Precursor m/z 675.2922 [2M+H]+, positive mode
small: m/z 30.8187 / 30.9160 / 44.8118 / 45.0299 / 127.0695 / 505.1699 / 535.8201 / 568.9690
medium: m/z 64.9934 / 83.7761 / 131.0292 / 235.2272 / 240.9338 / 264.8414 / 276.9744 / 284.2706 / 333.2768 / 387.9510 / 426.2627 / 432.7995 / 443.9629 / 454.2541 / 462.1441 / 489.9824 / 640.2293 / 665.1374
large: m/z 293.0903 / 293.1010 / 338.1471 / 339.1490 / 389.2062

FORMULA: C19H19N3O3
PRECURSOR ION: C38H39N6O6+
FRAGMENTS: 293.0903 C17H13N2O3+
SMILES: CN(C)C(=O)c1cccc(C(=O)Nc2ccc3c(c2)NC(=O)CC3)c1
INSTRUMENT: Bruker timsTOF Pro 2
COLLISION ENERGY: 40 eV
CCS: 197.8
